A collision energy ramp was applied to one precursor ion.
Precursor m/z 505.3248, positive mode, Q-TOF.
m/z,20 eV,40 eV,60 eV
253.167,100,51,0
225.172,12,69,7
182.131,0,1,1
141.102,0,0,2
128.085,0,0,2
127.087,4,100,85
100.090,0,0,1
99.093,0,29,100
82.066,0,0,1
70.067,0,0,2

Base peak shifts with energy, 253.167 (C12H21N4O2+) first, then 99.093 (C5H11N2+) at the top of the ramp.
adduct: [2M+H]+
fragments: 253.167 C12H21N4O2+, 225.172 C11H21N4O+, 127.087 C6H11N2O+, 99.093 C5H11N2+
formula: C12H20N4O2
smiles: c1(CN2CCNC(=O)C2C)nnc(C(C)(C)C)o1
